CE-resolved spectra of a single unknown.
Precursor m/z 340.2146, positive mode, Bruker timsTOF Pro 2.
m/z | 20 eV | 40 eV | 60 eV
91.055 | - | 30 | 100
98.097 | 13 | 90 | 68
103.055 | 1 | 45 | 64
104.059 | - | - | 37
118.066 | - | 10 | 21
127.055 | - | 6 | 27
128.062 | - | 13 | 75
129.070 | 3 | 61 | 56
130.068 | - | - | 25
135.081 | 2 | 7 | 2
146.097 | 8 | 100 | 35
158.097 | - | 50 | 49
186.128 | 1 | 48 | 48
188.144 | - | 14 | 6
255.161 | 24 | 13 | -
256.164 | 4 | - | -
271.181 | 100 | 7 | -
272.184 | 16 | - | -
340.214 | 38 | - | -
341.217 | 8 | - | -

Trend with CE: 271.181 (C17H23N2O+) dominant early, 91.055 (C7H7+) dominant late.
Ionized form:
[M+H]+
Write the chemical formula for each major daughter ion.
271.181 C17H23N2O+, 255.161 C15H19N4+, 188.144 C13H18N+, 186.128 C13H16N+, 158.097 C11H12N+, 146.097 C10H12N+, 130.068 C9H8N+, 129.070 C10H9+
Formula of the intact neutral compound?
C19H25N5O
State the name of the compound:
N-cyclopropyl-2-phenyl-2-{4-[(1H-1,2,3-triazol-1-yl)methyl]piperidin-1-yl}acetamide
Report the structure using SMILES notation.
O=C(NC1CC1)C(c1ccccc1)N1CCC(Cn2ccnn2)CC1
